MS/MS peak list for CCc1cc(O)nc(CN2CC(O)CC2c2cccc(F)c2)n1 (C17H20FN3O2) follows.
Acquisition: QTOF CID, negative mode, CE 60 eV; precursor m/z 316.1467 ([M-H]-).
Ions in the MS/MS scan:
66.000: 55; 93.009: 135; 93.012: 65; 96.046: 41; 122.049: 999; 136.063: 105; 137.071: 368; 137.078: 92; 148.051: 41; 164.082: 92
Collision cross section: 178.9
